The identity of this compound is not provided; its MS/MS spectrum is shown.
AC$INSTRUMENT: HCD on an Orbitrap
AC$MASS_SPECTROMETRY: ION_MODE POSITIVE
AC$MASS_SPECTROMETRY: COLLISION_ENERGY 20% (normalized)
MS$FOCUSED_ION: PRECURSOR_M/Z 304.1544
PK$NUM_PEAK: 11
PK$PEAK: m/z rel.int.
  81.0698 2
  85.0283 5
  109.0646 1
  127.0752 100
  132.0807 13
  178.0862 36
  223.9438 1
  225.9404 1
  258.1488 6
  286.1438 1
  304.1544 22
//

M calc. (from [M+H]+): 304.1544 - 1.0073 = 303.1471 Da
Against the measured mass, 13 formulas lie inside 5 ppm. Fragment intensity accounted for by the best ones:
C17H21NO4 +0.2 ppm, 99%
C10H21N7O2S -2.0 ppm, 95%
C12H22ClN5O2 +3.0 ppm, 65%
C14H22FNO5 -3.6 ppm, 65%
C11H22N5O3P +3.6 ppm, 94%
Most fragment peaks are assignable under C17H21NO4, so it is kept (+0.2 ppm, RDBE 8).
MS2 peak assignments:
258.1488 C16H20NO2+, loss of formic acid (or H2O + CO) (CH2O2)
178.0862 C10H12NO2+, loss of C7H10O2
132.0807 C9H10N+, loss of C8H12O4
127.0752 C7H11O2+, loss of C10H11NO2
85.0283 C4H5O2+, loss of C13H17NO2
Bond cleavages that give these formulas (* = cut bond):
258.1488 *C1c2ccccc2CCN1C(=O)CCC1CCCO1
178.0862 *N1CCc2ccccc2C1C(=O)O
132.0807 *C1c2ccccc2CCN1*
127.0752 *C(=O)CCC1CCCO1
Structure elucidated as O=C(O)C1c2ccccc2CCN1C(=O)CCC1CCCO1; its formula is C17H21NO4.
